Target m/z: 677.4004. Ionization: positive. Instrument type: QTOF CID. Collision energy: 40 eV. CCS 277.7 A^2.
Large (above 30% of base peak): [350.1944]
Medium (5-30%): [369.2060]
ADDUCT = [2M+Na]+
FORMULA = C18H25N5O
FRAGMENTS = 350.1944 C18H25N5NaO+
